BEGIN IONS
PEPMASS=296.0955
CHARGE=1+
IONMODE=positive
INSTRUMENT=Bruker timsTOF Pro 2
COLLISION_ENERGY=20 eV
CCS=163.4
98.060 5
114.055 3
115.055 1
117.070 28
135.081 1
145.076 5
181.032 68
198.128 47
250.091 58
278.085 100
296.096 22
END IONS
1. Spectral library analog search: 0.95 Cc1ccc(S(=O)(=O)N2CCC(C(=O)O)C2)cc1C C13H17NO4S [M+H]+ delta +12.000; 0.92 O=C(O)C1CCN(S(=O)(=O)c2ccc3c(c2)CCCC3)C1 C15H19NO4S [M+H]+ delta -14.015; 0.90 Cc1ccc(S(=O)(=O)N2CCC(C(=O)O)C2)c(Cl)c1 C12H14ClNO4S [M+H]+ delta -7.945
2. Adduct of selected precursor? [M+H]+
3. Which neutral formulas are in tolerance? C13H15FN3O2P (-1.2 ppm), C14H17NO4S (+1.3 ppm), C17H14ClN3 (+2.0 ppm), C12H19F2NOS2 (+2.1 ppm), C7H14F5N5S (-2.7 ppm); 37 CHNOPSFCl formulas within 10 ppm
4. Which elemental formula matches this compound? C14H17NO4S
5. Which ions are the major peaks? 278.085 C14H16NO3S+; 250.091 C13H16NO2S+; 181.032 C9H9O2S+; 117.070 C9H9+; 98.060 C5H8NO+
6. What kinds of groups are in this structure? carboxylic acid, sulfonamide, benzene ring, pyrrolidine
7. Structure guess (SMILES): O=C(O)C1CCN(S(=O)(=O)c2ccc3c(c2)CCC3)C1
